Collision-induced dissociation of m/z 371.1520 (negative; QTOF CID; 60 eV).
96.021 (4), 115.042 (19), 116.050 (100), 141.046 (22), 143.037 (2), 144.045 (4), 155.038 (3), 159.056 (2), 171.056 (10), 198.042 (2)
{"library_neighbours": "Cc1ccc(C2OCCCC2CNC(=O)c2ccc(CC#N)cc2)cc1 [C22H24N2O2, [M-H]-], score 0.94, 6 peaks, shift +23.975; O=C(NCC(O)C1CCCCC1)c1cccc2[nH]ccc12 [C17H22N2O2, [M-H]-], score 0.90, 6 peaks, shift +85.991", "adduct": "[M-H]-", "candidate_formulas": "C22H20N4O2 (+1.7 ppm), C17H21ClN8 (+4.0 ppm), C13H26ClFN4O5 (+4.6 ppm); 85 CHNOPSFCl formulas within 10 ppm", "formula": "C22H20N4O2", "smiles": "O=C(NCc1nc(C2CCCc3ccccc32)no1)c1cc2ccccc2[nH]1"}
